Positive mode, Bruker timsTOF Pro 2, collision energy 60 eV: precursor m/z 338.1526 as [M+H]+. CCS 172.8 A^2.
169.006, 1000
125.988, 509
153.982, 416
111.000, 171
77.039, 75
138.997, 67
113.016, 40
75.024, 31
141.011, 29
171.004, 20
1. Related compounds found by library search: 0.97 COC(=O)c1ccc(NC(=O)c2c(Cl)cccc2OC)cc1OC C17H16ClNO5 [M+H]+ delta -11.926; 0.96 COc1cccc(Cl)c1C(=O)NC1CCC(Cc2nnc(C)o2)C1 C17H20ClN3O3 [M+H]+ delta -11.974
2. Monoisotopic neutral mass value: 337.1445
3. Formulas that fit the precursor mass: C11H23F4N3O2S (+1.8 ppm), C18H24ClNO3 (+2.5 ppm), C13H24ClF4NO2 (+6.4 ppm); 49 CHNOPSFCl formulas within 10 ppm
4. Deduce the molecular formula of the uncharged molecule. C18H24ClNO3
5. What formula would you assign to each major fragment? 169.006 C8H6ClO2+; 153.982 C7H3ClO2+; 138.997 C7H4ClO+; 125.988 C6H3ClO+; 113.016 C6H6Cl+; 111.000 C6H4Cl+; 77.039 C6H5+; 75.024 C6H3+
6. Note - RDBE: 7
7. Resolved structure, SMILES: COc1cccc(Cl)c1C(=O)N1CCCC1C1CCCCC1O
